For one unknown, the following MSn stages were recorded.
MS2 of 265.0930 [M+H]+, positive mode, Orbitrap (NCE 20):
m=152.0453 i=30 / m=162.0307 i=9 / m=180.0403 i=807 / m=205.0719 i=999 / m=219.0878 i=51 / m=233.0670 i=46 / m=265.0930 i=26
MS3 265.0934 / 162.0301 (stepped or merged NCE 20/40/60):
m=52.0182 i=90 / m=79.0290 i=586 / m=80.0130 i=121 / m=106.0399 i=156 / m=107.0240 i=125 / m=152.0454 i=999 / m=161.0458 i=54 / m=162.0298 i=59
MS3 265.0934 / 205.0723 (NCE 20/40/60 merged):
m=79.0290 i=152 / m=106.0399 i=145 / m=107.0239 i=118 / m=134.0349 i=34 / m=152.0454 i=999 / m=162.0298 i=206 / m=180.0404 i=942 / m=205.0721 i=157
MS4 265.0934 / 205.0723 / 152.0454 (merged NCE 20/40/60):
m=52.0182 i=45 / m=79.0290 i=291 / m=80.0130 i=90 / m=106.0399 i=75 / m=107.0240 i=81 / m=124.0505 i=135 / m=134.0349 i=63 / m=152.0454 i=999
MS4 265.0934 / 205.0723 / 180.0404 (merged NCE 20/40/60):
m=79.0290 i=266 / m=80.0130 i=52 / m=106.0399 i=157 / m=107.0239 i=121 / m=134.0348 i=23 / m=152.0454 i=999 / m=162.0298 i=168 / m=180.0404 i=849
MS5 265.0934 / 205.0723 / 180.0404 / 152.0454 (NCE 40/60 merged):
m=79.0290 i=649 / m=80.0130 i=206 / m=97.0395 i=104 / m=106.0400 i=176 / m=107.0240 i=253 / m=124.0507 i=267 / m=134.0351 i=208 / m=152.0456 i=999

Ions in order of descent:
C11H13N4O4+, minus C4H9NO2 gives C7H4N3O2+
C11H13N4O4+, minus C2H4O2 gives C9H9N4O2+, minus C3H3N gives C6H6N3O2+
1. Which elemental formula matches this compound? C11H12N4O4
2. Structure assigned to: methyl (2S)-2-({2-oxo-1H,2H,3H-imidazo[4,5-b]pyridin-5-yl}formamido)propanoate
3. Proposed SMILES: c1cc(C(=O)NC(C)C(=O)OC)nc2[nH]c(=O)[nH]c12
